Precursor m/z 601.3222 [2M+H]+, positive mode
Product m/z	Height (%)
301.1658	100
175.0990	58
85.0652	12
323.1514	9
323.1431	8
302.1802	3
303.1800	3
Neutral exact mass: 300.1586. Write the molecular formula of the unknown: C16H20N4O2. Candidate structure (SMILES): O=C(CC1CCCCO1)Nc1ccc(-c2ncn(C)n2)cc1. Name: N-[4-(1-methyl-1H-1,2,4-triazol-3-yl)phenyl]-2-(oxan-2-yl)acetamide. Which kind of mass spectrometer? Bruker timsTOF Pro 2. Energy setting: stepped 20/40/60 eV. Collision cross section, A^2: 253.5.
